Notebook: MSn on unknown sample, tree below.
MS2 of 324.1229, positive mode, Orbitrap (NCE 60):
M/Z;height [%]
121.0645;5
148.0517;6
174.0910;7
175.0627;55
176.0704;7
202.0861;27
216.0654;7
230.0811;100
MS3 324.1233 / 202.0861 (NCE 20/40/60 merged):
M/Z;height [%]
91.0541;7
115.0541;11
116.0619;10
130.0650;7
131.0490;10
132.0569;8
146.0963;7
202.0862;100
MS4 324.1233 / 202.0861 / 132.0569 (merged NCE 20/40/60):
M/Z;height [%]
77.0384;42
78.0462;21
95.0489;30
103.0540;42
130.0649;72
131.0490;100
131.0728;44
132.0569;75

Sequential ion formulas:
C19H18NO4+, minus C7H6O2 gives C12H12NO2+, minus C3H4NO gives C9H8O+
Adduct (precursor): [M+H]+
Best-fit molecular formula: C19H17NO4
Elucidated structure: c12ccc(NC(=O)C(C)Oc3ccccc3)cc1oc(=O)cc2C
